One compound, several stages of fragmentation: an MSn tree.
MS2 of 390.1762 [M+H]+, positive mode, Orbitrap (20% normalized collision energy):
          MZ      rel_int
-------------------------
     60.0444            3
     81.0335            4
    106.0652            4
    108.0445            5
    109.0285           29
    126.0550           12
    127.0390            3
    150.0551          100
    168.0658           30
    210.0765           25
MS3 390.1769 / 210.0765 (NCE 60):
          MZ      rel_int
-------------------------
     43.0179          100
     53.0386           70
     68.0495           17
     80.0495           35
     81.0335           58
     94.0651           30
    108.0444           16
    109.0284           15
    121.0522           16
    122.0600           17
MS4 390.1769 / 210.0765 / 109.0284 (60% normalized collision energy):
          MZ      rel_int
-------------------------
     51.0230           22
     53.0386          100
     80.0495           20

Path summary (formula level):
C17H28NO9+, minus C7H16O5 gives C10H12NO4+, minus C4H7NO2 gives C6H5O2+
formula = C17H27NO9
smiles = CC(=O)NC1C(OC(C)C)OC(COC(C)=O)C(OC(C)=O)C1OC(C)=O
